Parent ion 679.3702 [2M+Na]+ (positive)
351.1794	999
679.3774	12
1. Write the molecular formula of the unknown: C18H24N4O2
2. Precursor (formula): C36H48N8NaO4+
3. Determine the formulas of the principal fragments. 351.1794 C18H24N4NaO2+
4. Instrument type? Bruker timsTOF Pro 2
5. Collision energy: 20 eV
6. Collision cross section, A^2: 268.2
